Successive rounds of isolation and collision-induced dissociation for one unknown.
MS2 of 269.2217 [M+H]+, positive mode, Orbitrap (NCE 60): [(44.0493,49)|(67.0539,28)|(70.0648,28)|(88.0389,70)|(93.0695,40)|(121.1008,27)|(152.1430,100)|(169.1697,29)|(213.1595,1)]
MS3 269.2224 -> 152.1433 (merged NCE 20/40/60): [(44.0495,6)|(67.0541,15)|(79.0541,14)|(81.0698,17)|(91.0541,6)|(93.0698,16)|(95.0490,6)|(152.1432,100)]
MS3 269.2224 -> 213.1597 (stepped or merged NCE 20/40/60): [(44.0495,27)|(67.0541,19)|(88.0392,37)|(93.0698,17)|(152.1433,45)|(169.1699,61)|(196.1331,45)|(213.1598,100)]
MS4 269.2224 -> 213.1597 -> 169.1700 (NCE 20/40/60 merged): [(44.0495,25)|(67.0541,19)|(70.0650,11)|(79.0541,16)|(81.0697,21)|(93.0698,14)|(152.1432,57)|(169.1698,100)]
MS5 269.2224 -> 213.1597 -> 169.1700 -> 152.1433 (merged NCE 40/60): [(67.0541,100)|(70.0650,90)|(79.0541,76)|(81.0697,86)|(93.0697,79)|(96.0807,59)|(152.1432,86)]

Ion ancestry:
C15H29N2O2+ -(C5H11NO2)-> C10H18N+
C15H29N2O2+ -(C4H8)-> C11H21N2O2+ -(CO2)-> C10H21N2+ -(H3N)-> C10H18N+
Formula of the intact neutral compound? C15H28N2O2
Give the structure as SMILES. CC(C)(C)OC(=O)N1CCCC2(CCCC(N)C2)C1
